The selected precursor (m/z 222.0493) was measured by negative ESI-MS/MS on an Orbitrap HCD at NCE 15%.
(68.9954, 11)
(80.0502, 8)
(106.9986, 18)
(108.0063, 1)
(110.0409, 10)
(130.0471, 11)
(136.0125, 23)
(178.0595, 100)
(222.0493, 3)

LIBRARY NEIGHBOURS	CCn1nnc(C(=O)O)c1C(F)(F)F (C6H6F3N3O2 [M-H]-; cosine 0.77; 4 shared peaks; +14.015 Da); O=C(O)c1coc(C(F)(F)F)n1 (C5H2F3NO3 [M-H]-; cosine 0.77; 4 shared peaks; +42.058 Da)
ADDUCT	[M-H]-
NEUTRAL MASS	223.0569
FORMULA	C7H8F3N3O2
FRAGMENTS	178.0595 C6H7F3N3-, 136.0125 C3HF3N3-, 68.9954 CF3-
NEUTRAL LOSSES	CO2 (carbon dioxide) to 178.0595
GROUPS	carboxylic acid; trifluoromethyl
SMILES	C(C)(C)n1nnc(C(=O)O)c1C(F)(F)F
